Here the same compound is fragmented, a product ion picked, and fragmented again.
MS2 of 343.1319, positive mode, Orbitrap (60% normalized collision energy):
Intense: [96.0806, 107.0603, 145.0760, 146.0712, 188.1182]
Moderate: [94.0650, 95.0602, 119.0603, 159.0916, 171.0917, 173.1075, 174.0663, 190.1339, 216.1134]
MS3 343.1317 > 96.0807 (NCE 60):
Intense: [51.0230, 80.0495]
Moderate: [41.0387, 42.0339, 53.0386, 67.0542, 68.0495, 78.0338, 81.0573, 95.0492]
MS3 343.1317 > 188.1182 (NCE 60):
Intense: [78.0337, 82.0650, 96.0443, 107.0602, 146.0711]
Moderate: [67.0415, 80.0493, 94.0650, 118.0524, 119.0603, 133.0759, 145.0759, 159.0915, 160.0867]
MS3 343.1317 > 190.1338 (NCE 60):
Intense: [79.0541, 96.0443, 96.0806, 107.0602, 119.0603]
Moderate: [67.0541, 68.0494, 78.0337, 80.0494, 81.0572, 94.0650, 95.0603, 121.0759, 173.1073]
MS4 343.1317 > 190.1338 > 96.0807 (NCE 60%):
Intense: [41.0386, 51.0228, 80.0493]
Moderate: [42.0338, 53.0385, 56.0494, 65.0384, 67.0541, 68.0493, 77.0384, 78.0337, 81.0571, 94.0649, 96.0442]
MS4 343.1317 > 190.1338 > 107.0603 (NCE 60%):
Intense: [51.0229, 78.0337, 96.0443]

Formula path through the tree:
C18H20ClN4O+ -(C12H10ClN3O)-> C6H10N+
C18H20ClN4O+ -(C7H6ClNO)-> C11H14N3+
C18H20ClN4O+ -(C7H4ClNO)-> C11H16N3+ -(C5H6N2)-> C6H10N+
C18H20ClN4O+ -(C7H4ClNO)-> C11H16N3+ -(C5H9N)-> C6H7N2+
{"adduct": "[M+H]+", "formula": "C18H19ClN4O", "smiles": "O=C(Nc1ccccc1Cl)N1CCC2CN(c3ccccn3)CC21", "name": "N-(2-chlorophenyl)-5-(pyridin-2-yl)-octahydropyrrolo[3,4-b]pyrrole-1-carboxamide"}
